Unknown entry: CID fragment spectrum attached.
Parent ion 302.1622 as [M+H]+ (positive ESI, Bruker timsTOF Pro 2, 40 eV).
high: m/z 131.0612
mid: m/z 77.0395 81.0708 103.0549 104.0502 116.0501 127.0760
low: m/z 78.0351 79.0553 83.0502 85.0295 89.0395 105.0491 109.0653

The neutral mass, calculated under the [M+H]+ assumption, is 302.1622 - 1.0073 = 301.1549 Da.
Exam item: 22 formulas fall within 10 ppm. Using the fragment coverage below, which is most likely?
C12H20FN5O3 -0.3 ppm, 28%
C13H24N3O3P -2.0 ppm, 29%
C15H19N5O2 +3.5 ppm, 88%
C10H17F2N9 -8.5 ppm, 80%
C20H19N3 -9.9 ppm, 80%
C20H19N3 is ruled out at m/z 127.0760, a fragment that C15H19N5O2 explains as C7H11O2+.
Fragment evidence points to C15H19N5O2; deviation +3.5 ppm, 9 rings plus double bonds.
Consistent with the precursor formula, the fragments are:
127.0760 C7H11O2+, loss of C8H9N5
116.0501 C8H6N+, loss of C7H14N4O2
104.0502 C7H6N+, loss of C8H14N4O2
85.0295 C4H5O2+, loss of C11H15N5
83.0502 C5H7O+, loss of C10H13N5O
81.0708 C6H9+, loss of C9H11N5O2
77.0395 C6H5+, loss of C9H15N5O2; phenyl
Substructures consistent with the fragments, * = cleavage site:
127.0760 *C(=O)CC1CCCOC1
104.0502 *NCc1ccc(*)cc1
83.0502 *C1CCCOC1
77.0395 *c1ccc(*)cc1
ID: O=C(CC1CCCOC1)NCc1ccc(-c2nnn[nH]2)cc1  FORMULA: C15H19N5O2
